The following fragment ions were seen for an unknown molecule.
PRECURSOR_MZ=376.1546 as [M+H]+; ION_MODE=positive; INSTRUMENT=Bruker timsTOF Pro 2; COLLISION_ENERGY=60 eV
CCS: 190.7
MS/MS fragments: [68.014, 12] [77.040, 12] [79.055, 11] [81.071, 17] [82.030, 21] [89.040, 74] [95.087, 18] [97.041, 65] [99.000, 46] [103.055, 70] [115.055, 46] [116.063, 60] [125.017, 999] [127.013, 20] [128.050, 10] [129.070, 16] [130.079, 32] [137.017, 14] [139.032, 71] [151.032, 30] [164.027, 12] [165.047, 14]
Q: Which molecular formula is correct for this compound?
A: C18H22ClN5O2
Q: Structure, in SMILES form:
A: NC(=O)Cn1cc(C(=O)NCC2(c3cccc(Cl)c3)CCCCC2)nn1
